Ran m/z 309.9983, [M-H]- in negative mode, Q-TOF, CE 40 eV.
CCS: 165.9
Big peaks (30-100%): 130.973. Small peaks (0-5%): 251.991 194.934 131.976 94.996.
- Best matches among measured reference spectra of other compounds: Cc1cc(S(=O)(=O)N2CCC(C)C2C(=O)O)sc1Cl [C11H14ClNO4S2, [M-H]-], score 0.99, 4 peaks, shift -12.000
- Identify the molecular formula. C10H14ClNO4S2
- Functional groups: carboxylic acid, sulfonamide, thiophene, aryl chloride
- Compound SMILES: CCCN(CC(=O)O)S(=O)(=O)c1cc(C)c(Cl)s1
